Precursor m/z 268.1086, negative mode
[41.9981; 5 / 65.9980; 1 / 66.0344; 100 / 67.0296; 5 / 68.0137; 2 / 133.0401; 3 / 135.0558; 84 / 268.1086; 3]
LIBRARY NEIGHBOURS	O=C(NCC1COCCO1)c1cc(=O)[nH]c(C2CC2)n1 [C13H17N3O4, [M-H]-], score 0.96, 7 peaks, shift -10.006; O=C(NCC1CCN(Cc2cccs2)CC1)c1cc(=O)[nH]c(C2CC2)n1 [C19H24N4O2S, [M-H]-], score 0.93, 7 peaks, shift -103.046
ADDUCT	[M-H]-
NEUTRAL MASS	269.1164
FORMULA	C15H15N3O2
SMILES	O=C(NCc1ccccc1)c1cc(=O)[nH]c(C2CC2)n1
INSTRUMENT	Orbitrap ID-X
COLLISION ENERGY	NCE 45
